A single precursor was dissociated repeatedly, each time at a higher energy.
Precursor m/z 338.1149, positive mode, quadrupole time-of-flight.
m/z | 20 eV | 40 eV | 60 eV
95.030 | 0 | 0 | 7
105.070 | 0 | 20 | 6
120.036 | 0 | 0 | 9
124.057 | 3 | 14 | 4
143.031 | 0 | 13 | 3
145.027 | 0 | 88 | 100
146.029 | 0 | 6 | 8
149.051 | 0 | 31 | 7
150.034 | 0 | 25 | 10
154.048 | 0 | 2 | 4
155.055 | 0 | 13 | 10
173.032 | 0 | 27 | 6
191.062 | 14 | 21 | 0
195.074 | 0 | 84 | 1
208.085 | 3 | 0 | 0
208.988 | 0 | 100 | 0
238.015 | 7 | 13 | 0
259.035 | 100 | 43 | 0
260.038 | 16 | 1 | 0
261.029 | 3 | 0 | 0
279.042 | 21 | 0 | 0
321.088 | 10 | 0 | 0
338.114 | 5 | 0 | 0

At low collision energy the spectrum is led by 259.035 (C10H9F2N2O2S+); at high energy, 145.027 (C7H4F3+) takes over.
ADDUCT	[M+NH4]+
FRAGMENTS	321.088 C13H16F3N2O2S+, 279.042 C10H10F3N2O2S+, 259.035 C10H9F2N2O2S+, 238.015 C8H7F3NO2S+, 208.988 C7H4F3O2S+, 145.027 C7H4F3+
FORMULA	C13H15F3N2O2S
SMILES	CC(C)N(CCC#N)S(=O)(=O)c1ccc(C(F)(F)F)cc1
